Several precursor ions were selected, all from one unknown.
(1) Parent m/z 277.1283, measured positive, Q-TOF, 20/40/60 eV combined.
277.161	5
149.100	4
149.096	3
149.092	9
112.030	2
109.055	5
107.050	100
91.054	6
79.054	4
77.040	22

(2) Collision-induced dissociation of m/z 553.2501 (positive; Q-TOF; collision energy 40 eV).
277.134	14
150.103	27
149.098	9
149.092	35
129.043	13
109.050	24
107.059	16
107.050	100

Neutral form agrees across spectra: 276.1210 from 277.1283 as [M+H]+, 276.1214 from 553.2501 as [2M+H]+.
{"formula": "C13H16N4O3", "fragments": "from the [M+H]+ precursor, 149.096 C10H13O+; 107.050 C7H7O+; 91.054 C7H7+; 79.054 C6H7+; 77.040 C6H5+", "smiles": "CC(C)Oc1ccccc1CNC(=O)c1nc(=O)[nH][nH]1", "name": "5-oxo-N-{[2-(propan-2-yloxy)phenyl]methyl}-2,5-dihydro-1H-1,2,4-triazole-3-carboxamide"}
